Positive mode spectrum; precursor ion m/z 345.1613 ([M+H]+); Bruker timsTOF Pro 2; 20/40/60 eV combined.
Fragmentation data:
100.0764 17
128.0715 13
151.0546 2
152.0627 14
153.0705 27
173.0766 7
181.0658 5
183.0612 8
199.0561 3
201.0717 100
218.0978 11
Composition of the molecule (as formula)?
C19H21FN2O3
What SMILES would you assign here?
CC(=O)NC(C)(C)C(=O)NCc1ccccc1Oc1ccccc1F
